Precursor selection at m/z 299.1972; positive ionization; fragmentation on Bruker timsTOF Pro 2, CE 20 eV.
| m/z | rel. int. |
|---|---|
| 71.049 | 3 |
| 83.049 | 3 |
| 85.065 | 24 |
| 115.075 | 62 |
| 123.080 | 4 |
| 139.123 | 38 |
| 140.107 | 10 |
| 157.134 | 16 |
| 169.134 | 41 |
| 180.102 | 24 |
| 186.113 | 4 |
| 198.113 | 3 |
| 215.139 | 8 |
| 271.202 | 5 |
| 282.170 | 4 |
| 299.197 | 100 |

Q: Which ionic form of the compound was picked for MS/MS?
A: [M+H]+
Q: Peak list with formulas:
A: 215.139 C10H19N2O3+, 180.102 C10H14NO2+, 169.134 C9H17N2O+, 157.134 C8H17N2O+, 140.107 C8H14NO+, 139.123 C8H15N2+, 115.075 C6H11O2+, 85.065 C5H9O+
Q: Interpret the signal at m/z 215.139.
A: C10H19N2O3+
Q: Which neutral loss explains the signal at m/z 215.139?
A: C5H8O
Q: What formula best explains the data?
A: C15H26N2O4
Q: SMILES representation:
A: CC1CCC(C(N)=O)C(C)N1C(=O)COCC1CCCO1
